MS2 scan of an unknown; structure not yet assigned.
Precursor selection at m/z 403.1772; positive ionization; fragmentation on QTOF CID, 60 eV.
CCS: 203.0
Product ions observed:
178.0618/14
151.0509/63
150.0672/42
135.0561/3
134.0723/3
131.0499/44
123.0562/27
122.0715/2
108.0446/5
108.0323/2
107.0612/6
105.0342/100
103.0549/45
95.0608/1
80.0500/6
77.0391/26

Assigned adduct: [M+H]+. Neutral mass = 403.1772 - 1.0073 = 402.1699 Da.
Candidates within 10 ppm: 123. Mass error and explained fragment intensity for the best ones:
C16H28ClN6O2P -0.2 ppm, 100%
C20H23FN4O4 -1.0 ppm, 100%
C23H22N4O3 +1.8 ppm, 100%
C13H20F2N10O3 +2.8 ppm, 100%
Tied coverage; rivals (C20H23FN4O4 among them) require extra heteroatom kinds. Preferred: C23H22N4O3, +1.8 ppm, RDBE 15.
Main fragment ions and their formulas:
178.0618 C8H8N3O2+, loss of C15H15NO
150.0672 C7H8N3O+, loss of C16H15NO2
131.0499 C9H7O+, loss of C14H16N4O2
123.0562 C6H7N2O+, loss of C17H16N2O2
107.0612 C6H7N2+, loss of C17H16N2O3
105.0342 C7H5O+, loss of C16H18N4O2; benzoyl
103.0549 C8H7+, loss of C15H16N4O3
80.0500 C5H6N+, loss of C18H17N3O3
77.0391 C6H5+, loss of C17H18N4O3; phenyl
Answer: C23H22N4O3, O=C(NC(CC(=O)N1CCc2nc[nH]c(=O)c2C1)c1ccccc1)c1ccccc1
